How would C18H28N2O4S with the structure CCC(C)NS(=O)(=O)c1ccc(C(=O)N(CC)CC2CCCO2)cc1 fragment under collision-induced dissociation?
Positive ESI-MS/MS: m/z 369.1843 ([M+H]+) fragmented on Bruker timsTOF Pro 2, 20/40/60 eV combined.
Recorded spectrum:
strong (>30%): 240.070 [C11H14NO3S+] 369.185 [C18H29N2O4S+]
medium (5-30%): 105.035 [C7H5O+] 120.045 [C7H6NO+] 121.029 [C7H5O2+] 176.108 [C11H14NO+] 184.007 [C7H6NO3S+] 285.128 [C13H21N2O3S+]
weak (<5%): 77.040 [C6H5+] 92.050 [C6H6N+] 93.035 229.065
